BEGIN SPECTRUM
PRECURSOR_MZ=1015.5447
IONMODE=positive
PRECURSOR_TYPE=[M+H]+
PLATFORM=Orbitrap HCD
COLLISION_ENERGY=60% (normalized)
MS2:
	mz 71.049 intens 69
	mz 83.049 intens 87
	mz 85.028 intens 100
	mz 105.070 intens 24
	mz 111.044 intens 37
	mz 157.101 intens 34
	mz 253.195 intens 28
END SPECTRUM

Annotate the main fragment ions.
85.028 C4H5O2+, 83.049 C5H7O+, 71.049 C4H7O+
Anyone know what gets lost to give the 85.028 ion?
C47H78O18
Top-ranked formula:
C51H82O20
Double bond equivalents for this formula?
11
What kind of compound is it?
Lipids and lipid-like molecules > Steroids and steroid derivatives
Report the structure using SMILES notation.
CC1CCC2(OC1)OC1CC3C4CC=C5CC(OC6OC(CO)C(OC7OC(C)C(OC8OC(C)C(O)C(O)C8O)C(O)C7O)C(O)C6OC6OC(C)C(O)C(O)C6O)CCC5(C)C4CCC3(C)C1C2C
What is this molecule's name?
Formosanin C
Name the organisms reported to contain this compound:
Paris polyphylla, Trachycarpus wagnerianus, Trachycarpus fortunei, Dioscorea japonica, among others
